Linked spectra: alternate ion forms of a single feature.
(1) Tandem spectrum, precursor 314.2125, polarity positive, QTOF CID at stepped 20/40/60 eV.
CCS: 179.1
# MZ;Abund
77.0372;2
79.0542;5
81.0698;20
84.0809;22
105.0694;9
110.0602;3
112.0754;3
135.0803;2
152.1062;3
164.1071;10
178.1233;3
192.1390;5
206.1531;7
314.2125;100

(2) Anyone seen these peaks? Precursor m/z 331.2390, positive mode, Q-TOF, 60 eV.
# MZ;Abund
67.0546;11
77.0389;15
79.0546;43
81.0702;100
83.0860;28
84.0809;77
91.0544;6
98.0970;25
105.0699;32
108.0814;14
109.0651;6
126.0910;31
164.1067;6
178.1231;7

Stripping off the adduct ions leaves 330.2318 from 314.2125 as [M+H-NH3]+, 330.2317 from 331.2390 as [M+H]+.
FORMULA	C20H30N2O2
FRAGMENTS	from the [M+H]+ precursor, 126.0910 C7H12NO+; 105.0699 C8H9+; 84.0809 C5H10N+; 81.0702 C6H9+; 79.0546 C6H7+
SMILES	Cc1cccc(C)c1OC1CCN(C(=O)C2CCCC(N)C2)CC1
NAME	3-[4-(2,6-dimethylphenoxy)piperidine-1-carbonyl]cyclohexan-1-amine
